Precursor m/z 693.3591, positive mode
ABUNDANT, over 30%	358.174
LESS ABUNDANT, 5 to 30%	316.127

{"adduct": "[2M+Na]+", "formula": "C17H25N3O4", "precursor_ion": "C34H50N6NaO8+", "smiles": "N(C)C(=O)C1(COC)CCCN1C(=O)c1cccnc1OC(C)C", "name": "2-(methoxymethyl)-N-methyl-1-[2-(propan-2-yloxy)pyridine-3-carbonyl]pyrrolidine-2-carboxamide", "instrument": "Bruker timsTOF Pro 2", "collision_energy": "40 eV", "ccs": "252.7"}
